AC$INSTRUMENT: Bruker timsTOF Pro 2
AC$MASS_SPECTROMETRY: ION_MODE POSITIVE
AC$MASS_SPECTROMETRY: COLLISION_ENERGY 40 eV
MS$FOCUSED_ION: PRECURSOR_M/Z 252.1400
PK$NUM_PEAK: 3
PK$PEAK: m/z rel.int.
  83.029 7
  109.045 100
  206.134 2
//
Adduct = [M+H]+
Formula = C14H18FNO2
Fragments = 109.045 C7H6F+
Diagnostic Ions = 109.045 = fluorobenzyl
Smiles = CC1CCN(Cc2ccccc2F)C(C(=O)O)C1
Name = 1-[(2-fluorophenyl)methyl]-4-methylpiperidine-2-carboxylic acid
